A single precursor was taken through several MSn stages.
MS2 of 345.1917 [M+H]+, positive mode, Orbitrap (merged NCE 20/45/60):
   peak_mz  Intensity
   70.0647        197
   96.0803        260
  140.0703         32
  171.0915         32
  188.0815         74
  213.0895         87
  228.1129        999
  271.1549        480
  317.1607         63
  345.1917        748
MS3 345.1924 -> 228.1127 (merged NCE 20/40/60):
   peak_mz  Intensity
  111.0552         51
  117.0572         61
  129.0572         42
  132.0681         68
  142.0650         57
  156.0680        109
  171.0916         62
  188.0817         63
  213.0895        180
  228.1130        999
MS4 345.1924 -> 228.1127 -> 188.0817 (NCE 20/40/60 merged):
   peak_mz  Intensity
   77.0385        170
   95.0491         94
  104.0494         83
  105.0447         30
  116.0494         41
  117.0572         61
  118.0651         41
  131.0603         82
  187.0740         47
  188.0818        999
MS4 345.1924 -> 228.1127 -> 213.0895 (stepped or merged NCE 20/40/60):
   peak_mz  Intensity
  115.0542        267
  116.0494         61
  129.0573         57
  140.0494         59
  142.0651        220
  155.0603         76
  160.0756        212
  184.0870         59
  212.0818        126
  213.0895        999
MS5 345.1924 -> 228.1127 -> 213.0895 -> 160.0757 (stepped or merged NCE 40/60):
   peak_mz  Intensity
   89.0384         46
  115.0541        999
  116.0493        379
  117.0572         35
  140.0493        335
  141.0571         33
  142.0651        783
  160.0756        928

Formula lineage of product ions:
C18H25N4O3+ -(C5H11NO2)-> C13H14N3O+ -(C3H4)-> C10H10N3O+
C18H25N4O3+ -(C5H11NO2)-> C13H14N3O+ -(CH3)-> C12H11N3O+
Anyone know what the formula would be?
C18H24N4O3
Which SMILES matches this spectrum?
CCOC(=O)CN1CCC(c2nn(C)c(=O)n2-c2ccccc2)CC1
